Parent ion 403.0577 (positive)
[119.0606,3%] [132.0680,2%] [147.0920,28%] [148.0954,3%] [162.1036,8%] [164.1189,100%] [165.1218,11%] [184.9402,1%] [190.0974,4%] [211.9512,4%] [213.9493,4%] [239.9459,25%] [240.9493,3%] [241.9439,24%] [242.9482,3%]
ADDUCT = [M+H]+
FORMULA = C18H16BrFN4O
GROUPS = amide; benzene ring; indole; piperidine; aryl fluoride; aryl bromide
SMILES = n1ccncc1C1CCN(C(=O)c2cc3c(F)cc(Br)cc3[nH]2)CC1
NAME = 6-bromo-4-fluoro-2-[4-(pyrazin-2-yl)piperidine-1-carbonyl]-1H-indole
INSTRUMENT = Bruker timsTOF Pro 2
COLLISION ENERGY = 40 eV
CCS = 187.7
